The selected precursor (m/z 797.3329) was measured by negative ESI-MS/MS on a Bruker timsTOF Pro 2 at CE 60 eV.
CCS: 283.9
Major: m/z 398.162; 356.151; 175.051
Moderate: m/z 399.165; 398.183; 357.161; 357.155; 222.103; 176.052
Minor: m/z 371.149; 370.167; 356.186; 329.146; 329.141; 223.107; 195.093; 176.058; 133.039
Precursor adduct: [2M-H]-. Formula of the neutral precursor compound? C23H21N5O2. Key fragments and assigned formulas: 398.162 C23H20N5O2-; 356.151 C21H18N5O-; 222.103 C14H12N3-; 175.051 C9H7N2O2-; 133.039 C7H5N2O-. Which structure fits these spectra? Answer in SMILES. CCn1ncc2c(C(=O)Nc3cccc(NC(C)=O)c3)cc(-c3ccccc3)nc21. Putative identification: N-(3-acetamidophenyl)-1-ethyl-6-phenyl-1H-pyrazolo[3,4-b]pyridine-4-carboxamide.
